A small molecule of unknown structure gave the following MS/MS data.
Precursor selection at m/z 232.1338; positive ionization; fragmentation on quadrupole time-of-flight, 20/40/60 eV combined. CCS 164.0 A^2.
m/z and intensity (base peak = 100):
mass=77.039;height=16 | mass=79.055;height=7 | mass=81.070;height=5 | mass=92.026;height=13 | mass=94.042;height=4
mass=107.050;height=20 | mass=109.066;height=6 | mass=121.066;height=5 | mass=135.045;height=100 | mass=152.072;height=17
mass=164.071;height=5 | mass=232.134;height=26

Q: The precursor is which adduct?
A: [M+H-CH3OH]+
Q: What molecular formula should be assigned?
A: C15H21NO3
Q: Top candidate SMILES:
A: COc1cccc(C(=O)NCCC2(OC)CCC2)c1
